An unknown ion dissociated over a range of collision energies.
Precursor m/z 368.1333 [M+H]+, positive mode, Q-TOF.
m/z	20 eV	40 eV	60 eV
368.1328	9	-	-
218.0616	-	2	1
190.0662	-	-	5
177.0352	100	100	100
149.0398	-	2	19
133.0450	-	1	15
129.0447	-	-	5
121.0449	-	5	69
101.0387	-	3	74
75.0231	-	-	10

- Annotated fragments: 177.0352 C10H6FO2+; 149.0398 C9H6FO+; 133.0450 C9H6F+; 121.0449 C8H6F+; 101.0387 C8H5+
- Formula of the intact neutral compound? C18H22FNO4S
- Record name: N-(1,1-dioxo-1lambda6-thiolan-3-yl)-5-fluoro-3-methyl-N-(2-methylpropyl)-1-benzofuran-2-carboxamide
- Suggested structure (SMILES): Cc1c(C(=O)N(CC(C)C)C2CCS(=O)(=O)C2)oc2ccc(F)cc12
